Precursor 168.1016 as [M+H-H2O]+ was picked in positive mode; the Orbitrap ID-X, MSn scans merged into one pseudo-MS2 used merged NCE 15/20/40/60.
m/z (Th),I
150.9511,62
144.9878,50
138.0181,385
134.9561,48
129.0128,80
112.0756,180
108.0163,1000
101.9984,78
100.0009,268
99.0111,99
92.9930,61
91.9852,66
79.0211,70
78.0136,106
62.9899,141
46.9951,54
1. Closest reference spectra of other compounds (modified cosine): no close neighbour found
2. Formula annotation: C9H15NO3
3. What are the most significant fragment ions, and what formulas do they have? 112.0756 C6H10NO+
4. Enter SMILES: CCC(=O)NC1CCC(C(=O)O)C1
